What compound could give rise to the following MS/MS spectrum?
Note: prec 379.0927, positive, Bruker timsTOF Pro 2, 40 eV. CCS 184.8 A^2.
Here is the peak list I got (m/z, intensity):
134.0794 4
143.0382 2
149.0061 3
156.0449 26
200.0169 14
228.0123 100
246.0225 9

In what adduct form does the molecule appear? [M+H]+
Proposed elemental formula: C18H16F2N2O3S
What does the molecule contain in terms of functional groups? amide, alcohol, benzene ring, piperidine, furan, thiazole
Annotated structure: O=C(c1csc(-c2cc3ccccc3o2)n1)N1CCC(F)(F)C(CO)C1
